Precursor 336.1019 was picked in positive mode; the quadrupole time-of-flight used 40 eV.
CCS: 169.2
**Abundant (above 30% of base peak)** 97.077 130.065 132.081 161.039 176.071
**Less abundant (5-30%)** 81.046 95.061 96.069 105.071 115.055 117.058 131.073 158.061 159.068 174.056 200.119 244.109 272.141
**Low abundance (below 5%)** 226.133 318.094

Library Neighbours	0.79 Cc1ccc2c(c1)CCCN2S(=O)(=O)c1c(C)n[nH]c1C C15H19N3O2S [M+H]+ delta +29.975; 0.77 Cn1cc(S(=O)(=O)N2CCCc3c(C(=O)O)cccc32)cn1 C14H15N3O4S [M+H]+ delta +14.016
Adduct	[M+H]+
Candidate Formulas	C15H17N3O4S (+1.9 ppm), C11H24F2NO2PS2 (-2.4 ppm), C18H14ClN5 (+2.5 ppm), C18H13F4NO (+3.9 ppm), C11H21F3NO3PS (+4.3 ppm); 76 CHNOPSFCl formulas within 10 ppm
Formula	C15H17N3O4S
Fragments	176.071 C10H10NO2+, 132.081 C9H10N+, 97.077 C5H9N2+
Rdbe	9
Smiles	Cc1cnn(C)c1S(=O)(=O)N1CCCc2c(C(=O)O)cccc21
